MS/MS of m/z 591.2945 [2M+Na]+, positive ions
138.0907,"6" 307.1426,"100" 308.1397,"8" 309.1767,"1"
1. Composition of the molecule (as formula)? C17H20N2O2
2. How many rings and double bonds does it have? 9
3. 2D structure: C1CCN(C(=O)c2ccc(-c3ccccc3)[nH]2)CC1(C)O
4. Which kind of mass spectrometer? Bruker timsTOF Pro 2
5. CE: 40 eV
6. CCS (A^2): 233.1
